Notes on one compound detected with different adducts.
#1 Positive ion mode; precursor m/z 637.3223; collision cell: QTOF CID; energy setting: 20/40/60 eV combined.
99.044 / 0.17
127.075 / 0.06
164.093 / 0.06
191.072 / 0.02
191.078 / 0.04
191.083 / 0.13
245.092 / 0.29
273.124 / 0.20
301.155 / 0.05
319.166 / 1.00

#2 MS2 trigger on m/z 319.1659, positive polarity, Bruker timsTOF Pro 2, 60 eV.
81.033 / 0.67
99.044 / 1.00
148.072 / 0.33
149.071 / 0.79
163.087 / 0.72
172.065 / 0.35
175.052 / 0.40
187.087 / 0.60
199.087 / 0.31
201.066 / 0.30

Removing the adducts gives 318.1575 from 637.3223 as [2M+H]+, 318.1586 from 319.1659 as [M+H]+.
{"formula": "C17H22N2O4", "fragments": "from the [2M+H]+ precursor, 319.166 C17H23N2O4+, 273.124 C15H17N2O3+, 245.092 C13H13N2O3+, 191.083 C10H11N2O2+, 99.044 C5H7O2+", "smiles": "c1(NC(=O)C2(C(=O)OCC)CCC2)ccc2c(c1)N(C)CCO2", "name": "ethyl 1-[(4-methyl-3,4-dihydro-2H-1,4-benzoxazin-6-yl)carbamoyl]cyclobutane-1-carboxylate"}
